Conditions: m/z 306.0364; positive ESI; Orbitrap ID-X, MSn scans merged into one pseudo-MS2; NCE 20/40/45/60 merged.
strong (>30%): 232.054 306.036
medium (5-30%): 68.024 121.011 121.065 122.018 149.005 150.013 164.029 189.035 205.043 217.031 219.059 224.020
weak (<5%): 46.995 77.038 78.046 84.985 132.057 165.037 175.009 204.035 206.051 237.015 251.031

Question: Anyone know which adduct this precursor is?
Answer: [M+H]+
Question: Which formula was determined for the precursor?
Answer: C13H12N3O2S2+
Question: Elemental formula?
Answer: C13H11N3O2S2
Question: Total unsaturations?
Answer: 10
Question: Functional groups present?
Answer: lactam, methoxy, benzene ring, thiazole
Question: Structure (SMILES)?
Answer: COc1ccc(-c2csc(N3C(=O)CNC3=S)n2)cc1
